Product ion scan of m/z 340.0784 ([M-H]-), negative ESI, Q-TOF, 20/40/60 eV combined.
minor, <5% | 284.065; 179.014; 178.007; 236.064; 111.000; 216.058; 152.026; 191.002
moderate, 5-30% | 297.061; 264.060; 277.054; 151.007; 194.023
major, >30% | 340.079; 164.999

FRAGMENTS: 194.023 C7H5ClN5-
FORMULA: C14H14ClF2N5O
GROUPS: amide; benzene ring; aryl chloride
SMILES: O=C(CC1CCC(F)(F)C1)Nc1ccc(Cl)cc1-c1nnn[nH]1
